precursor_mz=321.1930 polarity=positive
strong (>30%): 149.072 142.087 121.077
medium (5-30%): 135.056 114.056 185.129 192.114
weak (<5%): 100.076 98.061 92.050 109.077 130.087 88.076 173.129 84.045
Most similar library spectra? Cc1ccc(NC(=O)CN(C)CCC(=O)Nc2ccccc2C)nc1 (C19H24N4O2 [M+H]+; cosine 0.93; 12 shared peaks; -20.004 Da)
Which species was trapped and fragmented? [M+H]+
State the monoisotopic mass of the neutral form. 320.1848
So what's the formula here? C16H24N4O3
Interpreted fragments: 192.114 C10H14N3O+, 185.129 C9H17N2O2+, 149.072 C8H9N2O+, 142.087 C7H12NO2+, 135.056 C7H7N2O+, 121.077 C7H9N2+, 114.056 C5H8NO2+, 100.076 C5H10NO+
Which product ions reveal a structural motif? 100.076 = methylene-morpholinium
Propose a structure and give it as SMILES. Cc1cccc(NC(=O)CN(C)CCC(=O)N2CCOCC2)n1
Instrument: Bruker timsTOF Pro 2
Which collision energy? 40 eV
Collision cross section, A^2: 177.0
